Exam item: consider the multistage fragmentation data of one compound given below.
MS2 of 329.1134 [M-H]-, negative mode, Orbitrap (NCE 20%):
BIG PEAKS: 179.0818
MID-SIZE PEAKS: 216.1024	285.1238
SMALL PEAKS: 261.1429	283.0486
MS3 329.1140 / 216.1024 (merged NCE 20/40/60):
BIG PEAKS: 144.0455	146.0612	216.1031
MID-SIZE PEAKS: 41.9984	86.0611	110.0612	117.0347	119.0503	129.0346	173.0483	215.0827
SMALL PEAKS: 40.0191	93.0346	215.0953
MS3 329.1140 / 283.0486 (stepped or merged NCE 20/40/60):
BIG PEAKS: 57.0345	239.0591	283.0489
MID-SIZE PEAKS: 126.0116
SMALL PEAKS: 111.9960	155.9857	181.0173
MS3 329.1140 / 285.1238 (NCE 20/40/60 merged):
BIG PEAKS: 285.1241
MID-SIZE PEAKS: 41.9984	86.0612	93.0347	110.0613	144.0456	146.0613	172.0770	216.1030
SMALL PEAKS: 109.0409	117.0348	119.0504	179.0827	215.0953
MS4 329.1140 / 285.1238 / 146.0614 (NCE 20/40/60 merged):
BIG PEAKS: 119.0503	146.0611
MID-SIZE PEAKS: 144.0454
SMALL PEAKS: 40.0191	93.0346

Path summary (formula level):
C17H17N2O5-, minus C2H8N gives C15H9NO5-
C17H17N2O5-, minus CO2 gives C16H17N2O3-, minus C7H9NO2 gives C9H8NO-
Question: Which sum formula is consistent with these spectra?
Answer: C17H18N2O5
Question: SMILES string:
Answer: c12ccccc1OCCN(C(=O)c1coc(CCC)n1)C2C(=O)O
